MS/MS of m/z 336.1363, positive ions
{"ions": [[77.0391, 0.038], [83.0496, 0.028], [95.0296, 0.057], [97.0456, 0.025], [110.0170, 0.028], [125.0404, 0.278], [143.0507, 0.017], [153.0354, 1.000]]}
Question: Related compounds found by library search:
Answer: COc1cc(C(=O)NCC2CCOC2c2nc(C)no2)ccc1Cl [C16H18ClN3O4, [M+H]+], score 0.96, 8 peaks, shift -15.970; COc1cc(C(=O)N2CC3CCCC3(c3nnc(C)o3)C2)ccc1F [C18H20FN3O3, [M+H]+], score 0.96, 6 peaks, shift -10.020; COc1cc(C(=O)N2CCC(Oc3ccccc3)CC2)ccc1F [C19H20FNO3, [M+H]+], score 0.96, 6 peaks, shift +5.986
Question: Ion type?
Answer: [M+H]+
Question: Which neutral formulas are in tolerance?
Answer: C16H18FN3O4 (+2.7 ppm), C11H18F5N3O3 (+6.5 ppm), C13H18N7O2P (+9.1 ppm), C15H26ClNO3S (-9.5 ppm); 60 CHNOPSFCl formulas within 10 ppm
Question: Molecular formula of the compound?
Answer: C16H18FN3O4
Question: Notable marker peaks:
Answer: 77.0391 = phenyl
Question: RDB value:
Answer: 9
Question: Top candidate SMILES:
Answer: COc1cc(C(=O)NCC2CCOC2c2nc(C)no2)ccc1F
Question: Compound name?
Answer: 4-fluoro-3-methoxy-N-{[(2S,3S)-2-(3-methyl-1,2,4-oxadiazol-5-yl)oxolan-3-yl]methyl}benzamide
Question: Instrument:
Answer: Bruker timsTOF Pro 2
Question: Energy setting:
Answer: 40 eV
Question: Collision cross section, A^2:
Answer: 177.3
